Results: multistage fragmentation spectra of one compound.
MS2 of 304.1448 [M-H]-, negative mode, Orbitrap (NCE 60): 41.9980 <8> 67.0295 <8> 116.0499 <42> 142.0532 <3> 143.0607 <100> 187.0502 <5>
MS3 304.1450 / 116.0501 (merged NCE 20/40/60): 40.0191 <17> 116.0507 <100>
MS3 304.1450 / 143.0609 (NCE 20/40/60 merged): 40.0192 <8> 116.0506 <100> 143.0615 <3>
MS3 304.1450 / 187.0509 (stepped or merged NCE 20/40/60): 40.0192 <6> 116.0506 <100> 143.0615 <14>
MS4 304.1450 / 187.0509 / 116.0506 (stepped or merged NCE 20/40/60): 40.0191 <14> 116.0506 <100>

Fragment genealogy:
C19H18N3O-, minus C11H12N2O gives C8H6N-
C19H18N3O-, minus C10H11NO gives C9H7N2-
FORMULA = C19H19N3O
SMILES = CC(C)c1cccc(NC(=O)c2ccc(-n3cccn3)cc2)c1
